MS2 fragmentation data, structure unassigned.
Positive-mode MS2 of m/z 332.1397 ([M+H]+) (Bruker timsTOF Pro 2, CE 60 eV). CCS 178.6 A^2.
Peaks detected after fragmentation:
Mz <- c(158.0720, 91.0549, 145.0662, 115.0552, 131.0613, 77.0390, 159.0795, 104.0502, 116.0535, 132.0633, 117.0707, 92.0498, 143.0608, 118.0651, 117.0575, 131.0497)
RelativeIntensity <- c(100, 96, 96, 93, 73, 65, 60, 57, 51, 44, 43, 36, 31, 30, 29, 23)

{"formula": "C20H17N3O2", "smiles": "c1cc(NCc2cc(=O)oc3cc(C)ccc23)nn1-c1ccccc1", "name": "7-methyl-4-{[(1-phenyl-1H-pyrazol-3-yl)amino]methyl}-2H-chromen-2-one"}
